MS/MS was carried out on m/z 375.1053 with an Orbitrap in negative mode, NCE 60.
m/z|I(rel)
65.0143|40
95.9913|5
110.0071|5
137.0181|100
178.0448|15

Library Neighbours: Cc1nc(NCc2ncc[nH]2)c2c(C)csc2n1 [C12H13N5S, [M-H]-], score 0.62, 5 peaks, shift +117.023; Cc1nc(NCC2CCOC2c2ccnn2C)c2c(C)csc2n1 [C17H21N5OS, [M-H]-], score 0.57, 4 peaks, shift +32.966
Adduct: [M+Cl]-
Formula: C18H20N4OS
Fragments: 178.0448 C8H8N3S-, 110.0071 C5H4NS-, 95.9913 C4H2NS-, 65.0143 C3HN2-
Smiles: Cc1nc(C)c(-c2cc(C(=O)NCCCc3ccccc3)n[nH]2)s1
